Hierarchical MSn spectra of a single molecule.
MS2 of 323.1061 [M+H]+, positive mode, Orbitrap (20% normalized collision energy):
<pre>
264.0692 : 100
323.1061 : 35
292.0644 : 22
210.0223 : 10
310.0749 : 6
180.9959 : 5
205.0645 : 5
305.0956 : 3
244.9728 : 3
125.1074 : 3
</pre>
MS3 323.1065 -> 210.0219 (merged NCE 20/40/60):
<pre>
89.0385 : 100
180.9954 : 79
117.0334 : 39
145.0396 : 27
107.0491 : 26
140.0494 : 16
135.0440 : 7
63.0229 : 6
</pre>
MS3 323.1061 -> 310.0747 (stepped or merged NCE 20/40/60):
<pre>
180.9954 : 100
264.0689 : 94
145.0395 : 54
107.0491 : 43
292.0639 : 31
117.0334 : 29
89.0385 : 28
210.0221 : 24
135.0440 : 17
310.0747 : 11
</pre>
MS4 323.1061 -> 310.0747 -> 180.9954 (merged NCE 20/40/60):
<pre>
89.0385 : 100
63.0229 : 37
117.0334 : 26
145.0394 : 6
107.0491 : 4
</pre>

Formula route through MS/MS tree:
C15H19N2O4S+ -(C6H11NO)-> C9H8NO3S+
Formula: C15H18N2O4S
Smiles: CNC(=O)C1CCCN(S(=O)(=O)c2cccc3ccoc23)C1
